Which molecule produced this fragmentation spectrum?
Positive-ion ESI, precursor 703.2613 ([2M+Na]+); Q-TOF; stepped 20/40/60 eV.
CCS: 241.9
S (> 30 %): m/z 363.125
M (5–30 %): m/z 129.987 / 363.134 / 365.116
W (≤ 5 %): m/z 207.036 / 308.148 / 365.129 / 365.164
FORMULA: C18H20N4OS
SMILES: n1(Cc2ccncc2)cccc1C(=O)Nc1nc(C(C)CC)cs1
NAME: N-[4-(butan-2-yl)-1,3-thiazol-2-yl]-1-[(pyridin-4-yl)methyl]-1H-pyrrole-2-carboxamide
